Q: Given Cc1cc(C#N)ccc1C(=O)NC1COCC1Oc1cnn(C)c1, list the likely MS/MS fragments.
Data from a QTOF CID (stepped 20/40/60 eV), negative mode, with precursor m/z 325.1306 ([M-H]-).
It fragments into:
less abundant, 5-30%: 97.041 [C4H5N2O-], 208.073 [C9H10N3O3-]
abundant, 30-100%: 116.051 [C8H6N-], 227.083 [C13H11N2O2-], 325.131 [C17H17N4O3-]
CCS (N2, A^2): 175.4
